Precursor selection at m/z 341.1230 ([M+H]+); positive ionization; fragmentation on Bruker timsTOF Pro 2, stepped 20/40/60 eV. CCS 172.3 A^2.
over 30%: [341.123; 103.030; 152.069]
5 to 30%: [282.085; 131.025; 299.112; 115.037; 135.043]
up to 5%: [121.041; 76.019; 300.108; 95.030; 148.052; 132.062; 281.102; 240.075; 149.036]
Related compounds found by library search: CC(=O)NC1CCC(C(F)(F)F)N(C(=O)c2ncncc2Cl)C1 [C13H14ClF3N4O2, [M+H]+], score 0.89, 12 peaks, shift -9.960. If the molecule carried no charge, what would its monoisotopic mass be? 340.1147. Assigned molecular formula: C15H15F3N4O2. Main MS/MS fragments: 299.112 C13H14F3N4O+; 282.085 C13H11F3N3O+; 152.069 C6H9F3N+; 135.043 C6H6F3+. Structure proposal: CC(=O)NC1CCC(C(F)(F)F)N(C(=O)c2ccc(C#N)cn2)C1.
